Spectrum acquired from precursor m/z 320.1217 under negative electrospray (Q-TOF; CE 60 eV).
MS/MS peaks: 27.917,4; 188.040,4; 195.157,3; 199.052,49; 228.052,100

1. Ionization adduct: [M-H]-
2. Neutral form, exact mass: 321.1289
3. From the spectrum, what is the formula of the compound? C16H17F2N3O2
4. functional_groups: amide, primary amine, benzene ring, pyridine, aryl fluoride
5. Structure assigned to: 2-amino-2-(2,4-difluorophenyl)-N-(5-propoxypyridin-3-yl)acetamide
6. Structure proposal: CCCOc1cncc(NC(=O)C(N)c2ccc(F)cc2F)c1
